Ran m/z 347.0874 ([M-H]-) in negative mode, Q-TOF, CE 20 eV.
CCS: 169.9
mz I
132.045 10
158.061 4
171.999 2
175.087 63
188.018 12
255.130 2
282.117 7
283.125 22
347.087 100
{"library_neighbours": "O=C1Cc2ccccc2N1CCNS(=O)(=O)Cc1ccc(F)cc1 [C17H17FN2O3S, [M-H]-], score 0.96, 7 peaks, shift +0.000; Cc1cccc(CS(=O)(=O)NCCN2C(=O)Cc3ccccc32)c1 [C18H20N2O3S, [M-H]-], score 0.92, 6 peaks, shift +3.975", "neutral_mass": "348.0944", "formula": "C17H17FN2O3S", "smiles": "O=C1Cc2ccccc2N1CCNS(=O)(=O)Cc1cccc(F)c1"}
